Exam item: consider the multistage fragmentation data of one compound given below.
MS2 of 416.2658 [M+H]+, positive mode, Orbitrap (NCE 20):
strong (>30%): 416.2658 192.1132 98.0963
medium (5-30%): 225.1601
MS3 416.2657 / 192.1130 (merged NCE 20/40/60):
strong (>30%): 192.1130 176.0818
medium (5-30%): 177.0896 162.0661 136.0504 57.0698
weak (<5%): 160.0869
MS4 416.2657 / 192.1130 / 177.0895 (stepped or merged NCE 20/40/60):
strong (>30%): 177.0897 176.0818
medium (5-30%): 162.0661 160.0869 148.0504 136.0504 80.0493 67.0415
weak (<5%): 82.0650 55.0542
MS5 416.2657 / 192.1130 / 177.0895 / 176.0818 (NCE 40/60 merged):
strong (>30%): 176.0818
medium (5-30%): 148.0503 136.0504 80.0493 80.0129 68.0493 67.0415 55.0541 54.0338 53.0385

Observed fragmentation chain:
C22H34N5O3+, minus C12H20N2O2 gives C10H14N3O+, minus CH3 gives C9H11N3O+, minus H gives C9H10N3O+
Molecular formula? C22H33N5O3. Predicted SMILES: CC(C)(C)c1cn2nc(OCC3CCN(C(=O)NC4CCOCC4)CC3)ccc2n1.
